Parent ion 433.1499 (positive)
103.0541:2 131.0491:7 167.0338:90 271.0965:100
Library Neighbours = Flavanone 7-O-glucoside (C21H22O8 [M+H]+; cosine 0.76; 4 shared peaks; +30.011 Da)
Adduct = [M+H]+
Formula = C22H24O9
Name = 5-MethoxyPinocembroside
Smiles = COc1cc(OC2OC(CO)C(O)C(O)C2O)cc2c1C(=O)CC(c1ccccc1)O2
Instrument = Orbitrap ID-X
Collision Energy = stepped or merged NCE 15/20/60
